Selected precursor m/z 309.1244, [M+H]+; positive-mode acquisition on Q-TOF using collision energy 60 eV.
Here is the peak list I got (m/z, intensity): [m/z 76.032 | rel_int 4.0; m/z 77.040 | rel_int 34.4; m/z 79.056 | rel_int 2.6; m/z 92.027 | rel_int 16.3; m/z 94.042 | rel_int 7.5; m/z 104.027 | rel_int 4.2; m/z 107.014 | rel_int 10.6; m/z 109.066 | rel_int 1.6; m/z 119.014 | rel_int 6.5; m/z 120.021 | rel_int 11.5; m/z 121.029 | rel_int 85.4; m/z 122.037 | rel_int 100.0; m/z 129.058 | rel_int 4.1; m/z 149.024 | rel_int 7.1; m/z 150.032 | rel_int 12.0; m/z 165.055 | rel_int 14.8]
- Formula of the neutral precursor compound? C18H16N2O3
- Annotate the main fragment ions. 122.037 C7H6O2+, 121.029 C7H5O2+, 77.040 C6H5+
- What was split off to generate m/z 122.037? C11H11N2O
- What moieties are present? amide; methoxy; benzene ring; pyridine
- 2D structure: COc1cccc(C(=O)Nc2cccc3cccnc23)c1OC
